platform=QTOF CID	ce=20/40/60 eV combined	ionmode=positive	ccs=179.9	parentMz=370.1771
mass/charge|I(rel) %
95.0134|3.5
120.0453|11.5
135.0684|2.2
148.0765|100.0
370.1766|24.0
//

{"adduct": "[M+H]+", "formula": "C20H23N3O4", "precursor_ion": "C20H24N3O4+", "smiles": "O=C(CN1CCOc2ccccc21)NC1CCN(C(=O)c2ccco2)CC1", "name": "2-(3,4-dihydro-2H-1,4-benzoxazin-4-yl)-N-[1-(furan-2-carbonyl)piperidin-4-yl]acetamide"}
